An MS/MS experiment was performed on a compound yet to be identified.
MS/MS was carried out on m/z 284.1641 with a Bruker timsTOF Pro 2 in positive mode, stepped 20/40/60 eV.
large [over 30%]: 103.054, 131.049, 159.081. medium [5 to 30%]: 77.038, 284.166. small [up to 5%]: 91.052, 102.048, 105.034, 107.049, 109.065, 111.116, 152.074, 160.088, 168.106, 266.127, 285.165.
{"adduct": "[M+H-NH3]+", "formula": "C18H24N2O2", "smiles": "NC(=O)C1CCCC(NC(=O)c2ccc(C3CCC3)cc2)C1"}
